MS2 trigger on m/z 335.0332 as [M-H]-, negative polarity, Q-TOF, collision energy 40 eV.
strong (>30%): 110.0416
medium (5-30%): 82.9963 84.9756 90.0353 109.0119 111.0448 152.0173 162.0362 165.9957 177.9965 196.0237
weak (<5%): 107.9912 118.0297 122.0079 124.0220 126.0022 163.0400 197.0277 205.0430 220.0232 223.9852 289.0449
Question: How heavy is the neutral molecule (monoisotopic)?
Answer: 336.0402
Question: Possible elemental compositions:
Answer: C15H13FN2O2S2 (+0.7 ppm), C10H22ClO4PS2 (+5.7 ppm), C14H10ClFN4O3 (-6.2 ppm), C13H12F4N2S2 (+8.0 ppm), C10H17Cl2F2N2O2P (+9.5 ppm); 124 CHNOPSFCl formulas within 10 ppm
Question: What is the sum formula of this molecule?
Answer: C15H13FN2O2S2
Question: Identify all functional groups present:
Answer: amide, thioether, benzene ring, thiophene, aryl fluoride
Question: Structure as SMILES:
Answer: O=C(Nc1cccc(F)c1)C1CSCN1C(=O)c1ccsc1
